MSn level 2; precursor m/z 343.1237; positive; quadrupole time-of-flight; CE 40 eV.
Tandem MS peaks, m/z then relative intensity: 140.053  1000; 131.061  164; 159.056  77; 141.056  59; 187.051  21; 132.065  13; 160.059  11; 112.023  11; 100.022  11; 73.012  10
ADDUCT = [M+H]+
NEUTRAL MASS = 342.1150
PRECURSOR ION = C17H19N4O2S+
FRAGMENTS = 159.056 C9H7N2O+, 140.053 C7H10NS+, 131.061 C8H7N2+
FORMULA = C17H18N4O2S
RDBE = 11
GROUPS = amide, benzene ring, thiazole
SMILES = Cc1csc(C(C)(C)NC(=O)Cn2c(=O)cnc3ccccc32)n1
